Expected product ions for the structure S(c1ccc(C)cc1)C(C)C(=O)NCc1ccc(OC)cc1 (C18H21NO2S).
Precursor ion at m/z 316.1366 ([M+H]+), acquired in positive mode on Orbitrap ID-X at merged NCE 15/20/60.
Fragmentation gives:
high (>30%):
121.0645 [C8H9O+]
mid (5-30%):
151.0574 [C9H11S+]; 180.0841 [C10H14NS+]; 208.0790 [C11H14NOS+]
low (<5%):
91.0538 [C7H7+]; 95.0487 [C6H7O+]; 163.0575 [C10H11S+]
